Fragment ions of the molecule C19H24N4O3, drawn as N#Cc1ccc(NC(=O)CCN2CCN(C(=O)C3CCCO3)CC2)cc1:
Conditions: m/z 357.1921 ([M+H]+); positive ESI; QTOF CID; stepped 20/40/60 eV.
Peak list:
strong (>30%): 197.129 [C10H17N2O2+] 357.193 [C19H25N4O3+]
medium (5-30%): 71.050 [C4H7O+] 99.093 [C5H11N2+] 169.134 [C9H17N2O+]
weak (<5%): 98.084 [C5H10N2+] 142.087 [C7H12NO2+]
